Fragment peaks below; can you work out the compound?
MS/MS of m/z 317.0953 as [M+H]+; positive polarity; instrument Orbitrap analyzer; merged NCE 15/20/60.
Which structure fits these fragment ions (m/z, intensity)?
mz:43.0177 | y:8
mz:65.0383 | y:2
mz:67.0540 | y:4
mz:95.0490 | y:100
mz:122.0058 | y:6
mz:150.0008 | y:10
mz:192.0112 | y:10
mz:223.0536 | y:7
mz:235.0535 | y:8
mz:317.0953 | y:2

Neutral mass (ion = [M+H]+): 317.0953 - 1.0073 = 316.0880 Da.
34 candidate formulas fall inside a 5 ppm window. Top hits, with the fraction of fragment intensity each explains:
C16H16N2O3S -0.4 ppm, 100%
C10H17N6O2PS +2.8 ppm, 100%
C13H17FN2O4S -4.1 ppm, 100%
C9H13FN8O2S +4.4 ppm, 100%
Equal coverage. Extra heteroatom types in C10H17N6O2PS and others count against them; C16H16N2O3S stands (-0.4 ppm, RDBE 10).
Which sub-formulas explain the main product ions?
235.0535 C11H11N2O2S+, loss of C5H6O
192.0112 C9H6NO2S+, loss of C7H11NO
150.0008 C7H4NOS+, loss of C9H13NO2
95.0490 C6H7O+, loss of C10H10N2O2S
43.0177 C2H3O+, loss of C14H14N2O2S
Parts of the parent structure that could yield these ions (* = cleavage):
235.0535 *CN(C)C(=O)c1c(-c2cccs2)noc1C
192.0112 *C(=O)c1c(-c2cccs2)noc1C
150.0008 *c1onc(-c2cccs2)c1*
95.0490 *Cc1ccc(C)o1
This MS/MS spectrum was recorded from Cc1ccc(CN(C)C(=O)c2c(-c3cccs3)noc2C)o1, which has the formula C16H16N2O3S.
